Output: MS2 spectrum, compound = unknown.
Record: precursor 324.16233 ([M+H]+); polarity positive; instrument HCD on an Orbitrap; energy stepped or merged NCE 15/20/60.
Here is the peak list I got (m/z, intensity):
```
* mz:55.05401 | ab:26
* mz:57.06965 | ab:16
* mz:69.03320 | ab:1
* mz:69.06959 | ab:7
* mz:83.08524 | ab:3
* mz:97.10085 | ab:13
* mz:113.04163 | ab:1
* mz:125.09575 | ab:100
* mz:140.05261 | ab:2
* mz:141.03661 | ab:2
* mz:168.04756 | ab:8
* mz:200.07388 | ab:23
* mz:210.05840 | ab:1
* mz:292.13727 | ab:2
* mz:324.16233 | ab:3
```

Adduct [M+H]+ -> M = 324.16233 - 1.0073 = 323.1551 Da
Formula: C17H25NO3S, -1.4 ppm, RDBE 6 (one of 13 candidates at 5 ppm).
Explaining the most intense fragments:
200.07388 C9H14NO2S+, loss of C8H12O
168.04756 C8H10NOS+, loss of C9H16O2
125.09575 C8H13O+, loss of C9H13NO2S
97.10085 C7H13+, loss of C10H13NO3S
83.08524 C6H11+, loss of C11H15NO3S
69.06959 C5H9+, loss of C12H17NO3S
57.06965 C4H9+, loss of C13H17NO3S; butyl cation
55.05401 C4H7+, loss of C13H19NO3S
Annotated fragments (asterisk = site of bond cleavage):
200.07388 *Nc1sc(C)c(CC)c1C(=O)OC
125.09575 *C(=O)C1C(C)(C)C1(C)C
97.10085 *C1C(C)(C)C1(C)C
What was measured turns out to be CCc1c(C)sc(NC(=O)C2C(C)(C)C2(C)C)c1C(=O)OC, i.e. C17H25NO3S.
